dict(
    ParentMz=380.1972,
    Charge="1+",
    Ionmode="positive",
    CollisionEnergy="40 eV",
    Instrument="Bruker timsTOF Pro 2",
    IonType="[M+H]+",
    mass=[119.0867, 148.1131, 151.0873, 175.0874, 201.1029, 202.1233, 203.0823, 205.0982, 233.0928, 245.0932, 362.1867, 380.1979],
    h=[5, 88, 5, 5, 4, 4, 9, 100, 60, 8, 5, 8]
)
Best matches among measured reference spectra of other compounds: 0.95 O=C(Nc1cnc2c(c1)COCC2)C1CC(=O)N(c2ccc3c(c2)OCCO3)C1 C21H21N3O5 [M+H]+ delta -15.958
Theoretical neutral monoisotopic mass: 379.1896
Possible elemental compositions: C16H30ClF4NO2 (-0.5 ppm), C22H25N3O3 (+0.9 ppm), C15H22FN9O2 (+4.9 ppm), C17H31FNO5P (-6.5 ppm); 58 CHNOPSFCl formulas within 10 ppm
Q: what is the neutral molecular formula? C22H25N3O3
Peak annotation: 362.1867 C22H24N3O2+, 245.0932 C13H13N2O3+, 233.0928 C12H13N2O3+, 205.0982 C11H13N2O2+, 203.0823 C11H11N2O2+, 175.0874 C10H11N2O+, 148.1131 C10H14N+, 119.0867 C9H11+
RDBE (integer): 12
Structure, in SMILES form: Cc1cc(C)c(N2CC(C(=O)Nc3cnc4c(c3)COCC4)CC2=O)c(C)c1
Proper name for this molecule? 5-oxo-N-{5H,7H,8H-pyrano[4,3-b]pyridin-3-yl}-1-(2,4,6-trimethylphenyl)pyrrolidine-3-carboxamide
